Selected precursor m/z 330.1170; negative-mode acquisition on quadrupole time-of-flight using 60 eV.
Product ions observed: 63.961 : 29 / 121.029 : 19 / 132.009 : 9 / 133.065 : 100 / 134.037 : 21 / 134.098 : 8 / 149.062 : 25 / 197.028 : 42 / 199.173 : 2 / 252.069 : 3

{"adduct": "[M-H]-", "formula": "C18H21NO3S", "rdbe": "9", "groups": "aniline nitrogen; sulfonamide; benzene ring", "smiles": "c12ccc(S(=O)(=O)Nc3c(C)cccc3CC)cc1CC(C)O2"}
